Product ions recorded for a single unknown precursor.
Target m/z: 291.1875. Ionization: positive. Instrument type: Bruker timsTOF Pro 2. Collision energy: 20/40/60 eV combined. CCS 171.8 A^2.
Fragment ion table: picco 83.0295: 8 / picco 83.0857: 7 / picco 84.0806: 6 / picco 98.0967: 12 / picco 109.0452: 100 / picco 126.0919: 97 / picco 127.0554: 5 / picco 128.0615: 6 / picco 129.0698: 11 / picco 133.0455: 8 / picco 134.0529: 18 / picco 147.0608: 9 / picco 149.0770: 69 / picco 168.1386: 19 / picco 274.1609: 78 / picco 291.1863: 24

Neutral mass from [M+H]+: 291.1875 - 1.0073 = 290.1802 Da.
We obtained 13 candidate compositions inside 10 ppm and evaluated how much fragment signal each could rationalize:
C14H24F2N2O2 -1.2 ppm, 51%
C17H23FN2O +2.7 ppm, 99%
C10H20F2N8 +8.0 ppm, 37%
C14H27FN2OS -8.9 ppm, 34%
Since C17H23FN2O explains more fragment intensity than any rival, it was chosen (+2.7 ppm, RDBE 7).
Taking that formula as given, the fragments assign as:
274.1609 C17H21FNO+, loss of ammonia (H3N)
168.1386 C10H18NO+, loss of C7H6FN
149.0770 C10H10F+, loss of C7H14N2O
126.0919 C7H12NO+, loss of C10H12FN
109.0452 C7H6F+, loss of C10H18N2O; fluorobenzyl
Possible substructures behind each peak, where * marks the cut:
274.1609 *C(=O)CCC(NC1CC(c2cccc(F)c2)C1)C(*)(C)C
149.0770 *C1CC(c2cccc(F)c2)C1
126.0919 *C1CCC(=O)NC1(C)C
109.0452 *C(*)c1cccc(F)c1
Identified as 5-{[3-(3-fluorophenyl)cyclobutyl]amino}-6,6-dimethylpiperidin-2-one (C17H23FN2O); SMILES: CC1(C)NC(=O)CCC1NC1CC(c2cccc(F)c2)C1
